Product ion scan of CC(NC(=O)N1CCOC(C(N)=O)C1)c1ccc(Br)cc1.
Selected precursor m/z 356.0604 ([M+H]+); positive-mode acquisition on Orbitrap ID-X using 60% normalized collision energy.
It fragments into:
above 30% of base peak	86.0597 [C4H8NO+], 104.0617 [C8H8+]
5-30%	58.0649 [C3H8N+], 129.0656 [C5H9N2O2+], 182.9804 [C8H8Br+]
below 5%	56.0492 [C3H6N+], 78.0461 [C6H6+], 103.0539 [C8H7+]
